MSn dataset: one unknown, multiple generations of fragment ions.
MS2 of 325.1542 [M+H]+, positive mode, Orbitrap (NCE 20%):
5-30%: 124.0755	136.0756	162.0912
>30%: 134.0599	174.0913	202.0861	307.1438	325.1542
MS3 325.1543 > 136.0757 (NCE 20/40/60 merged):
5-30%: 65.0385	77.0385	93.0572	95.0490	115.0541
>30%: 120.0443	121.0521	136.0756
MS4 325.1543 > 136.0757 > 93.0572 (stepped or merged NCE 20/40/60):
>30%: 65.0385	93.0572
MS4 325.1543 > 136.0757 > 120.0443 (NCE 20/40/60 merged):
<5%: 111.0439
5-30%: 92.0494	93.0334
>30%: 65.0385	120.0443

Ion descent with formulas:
C19H21N2O3+ -(C11H11NO2)-> C8H10NO+ -(C2H3O)-> C6H7N+
C19H21N2O3+ -(C11H11NO2)-> C8H10NO+ -(CH4)-> C7H6NO+
Formula	C19H20N2O3
Smiles	COc1ccccc1NC1C=CC(=O)C1Nc1ccccc1OC
